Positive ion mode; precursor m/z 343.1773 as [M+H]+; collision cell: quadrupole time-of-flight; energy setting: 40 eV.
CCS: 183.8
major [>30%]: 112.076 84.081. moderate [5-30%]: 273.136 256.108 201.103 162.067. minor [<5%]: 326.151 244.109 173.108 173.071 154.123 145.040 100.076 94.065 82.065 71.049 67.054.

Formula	C18H22N4O3
Groups	amide; benzene ring; piperidine
Smiles	CCCC(=O)N1CCCC(c2nc(-c3ccc(C(N)=O)cc3)no2)C1
